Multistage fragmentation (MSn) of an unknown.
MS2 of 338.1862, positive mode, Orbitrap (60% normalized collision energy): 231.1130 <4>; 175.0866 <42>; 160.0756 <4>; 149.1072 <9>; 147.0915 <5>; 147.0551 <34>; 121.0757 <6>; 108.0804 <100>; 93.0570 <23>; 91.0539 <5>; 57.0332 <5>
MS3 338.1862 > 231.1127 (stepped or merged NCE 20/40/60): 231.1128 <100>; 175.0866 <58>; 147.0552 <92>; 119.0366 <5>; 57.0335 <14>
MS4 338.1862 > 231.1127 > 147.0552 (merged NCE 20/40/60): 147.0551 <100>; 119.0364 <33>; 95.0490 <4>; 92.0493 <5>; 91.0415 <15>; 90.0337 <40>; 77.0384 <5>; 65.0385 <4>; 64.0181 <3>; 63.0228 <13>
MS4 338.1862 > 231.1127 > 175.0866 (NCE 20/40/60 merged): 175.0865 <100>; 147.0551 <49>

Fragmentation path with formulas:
C20H24N3O2+ -(C7H9N)-> C13H15N2O2+ -(C5H8O)-> C8H7N2O+
C20H24N3O2+ -(C7H9N)-> C13H15N2O2+ -(C3H4O)-> C10H11N2O+
Precursor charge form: [M+H]+. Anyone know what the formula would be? C20H23N3O2. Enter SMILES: CCC(=O)N1CCCc2ccc(NC(=O)Nc3cccc(C)c3)cc21.
